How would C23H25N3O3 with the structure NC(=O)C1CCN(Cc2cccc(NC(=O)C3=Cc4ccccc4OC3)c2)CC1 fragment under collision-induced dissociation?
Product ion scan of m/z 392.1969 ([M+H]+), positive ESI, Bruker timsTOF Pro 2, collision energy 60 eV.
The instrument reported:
Intense [above 30% of base peak]: 91.054, 115.055, 130.065, 131.050, 132.045, 158.061, 159.045, 218.091
